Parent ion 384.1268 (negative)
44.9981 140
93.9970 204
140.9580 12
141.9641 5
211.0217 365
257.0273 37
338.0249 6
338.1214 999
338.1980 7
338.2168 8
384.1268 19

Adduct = [M+HCOO]-
Formula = C12H25N3O4S2
Neutral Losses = CH2O2 (formic acid from the adduct) to 338.1214
Smiles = CCC(C)(C)CNC(=O)N1CCS(=O)(=NS(C)(=O)=O)CC1
Instrument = Orbitrap ID-X
Collision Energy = NCE 15
